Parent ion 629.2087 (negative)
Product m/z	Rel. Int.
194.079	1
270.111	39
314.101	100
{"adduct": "[2M-H]-", "formula": "C15H16F3NO3", "fragments": "314.101 C15H15F3NO3-; 270.111 C14H15F3NO-", "smiles": "O=C(O)c1cccc(NC(=O)C2CCCC(C(F)(F)F)C2)c1", "instrument": "Bruker timsTOF Pro 2", "collision_energy": "40 eV", "ccs": "245.2"}
